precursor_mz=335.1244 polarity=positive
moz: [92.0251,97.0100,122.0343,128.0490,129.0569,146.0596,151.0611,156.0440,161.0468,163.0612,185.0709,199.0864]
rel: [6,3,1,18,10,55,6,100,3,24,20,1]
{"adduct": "[M+H]+", "formula": "C17H14N6O2", "precursor_ion": "C17H15N6O2+", "fragments": "185.0709 C11H9N2O+; 163.0612 C7H7N4O+; 156.0440 C10H6NO+; 129.0569 C9H7N+; 128.0490 C9H6N+", "smiles": "c12cccnc1ccc(C(=O)NCc1nnc3ccc(OC)nn13)c2", "instrument": "Orbitrap ID-X", "collision_energy": "NCE 60"}
